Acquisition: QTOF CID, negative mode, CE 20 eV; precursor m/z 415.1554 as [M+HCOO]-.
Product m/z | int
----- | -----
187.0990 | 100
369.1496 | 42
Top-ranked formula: C18H22N6OS. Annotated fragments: 369.1496 C18H21N6OS-, 187.0990 C10H11N4-. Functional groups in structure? nitrile, urea, pyridine, piperazine, thiazole. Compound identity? 4-(5-cyanopyridin-2-yl)-N-[2-(5-methyl-1,3-thiazol-2-yl)propyl]piperazine-1-carboxamide. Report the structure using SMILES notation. Cc1cnc(C(C)CNC(=O)N2CCN(c3ccc(C#N)cn3)CC2)s1.
